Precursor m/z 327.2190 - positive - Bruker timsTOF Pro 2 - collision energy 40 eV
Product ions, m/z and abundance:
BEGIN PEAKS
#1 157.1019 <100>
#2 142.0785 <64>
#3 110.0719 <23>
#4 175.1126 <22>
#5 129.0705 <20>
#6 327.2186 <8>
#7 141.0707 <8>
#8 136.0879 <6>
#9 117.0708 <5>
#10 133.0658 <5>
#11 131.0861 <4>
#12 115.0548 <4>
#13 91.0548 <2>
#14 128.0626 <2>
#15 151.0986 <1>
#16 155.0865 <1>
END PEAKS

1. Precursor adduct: [M+H]+
2. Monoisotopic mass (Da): 326.2107
3. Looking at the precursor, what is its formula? C19H27N4O+
4. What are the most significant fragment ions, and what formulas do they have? 157.1019 C12H13+, 142.0785 C11H10+, 110.0719 C5H8N3+
5. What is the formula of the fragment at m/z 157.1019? C12H13+
6. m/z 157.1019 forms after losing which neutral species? C7H14N4O
7. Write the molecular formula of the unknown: C19H26N4O
8. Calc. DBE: 9
9. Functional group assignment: amide, benzene ring
10. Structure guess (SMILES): CCC(C)(C)c1ccccc1C(=O)NC(C)c1nnc2n1CCC2
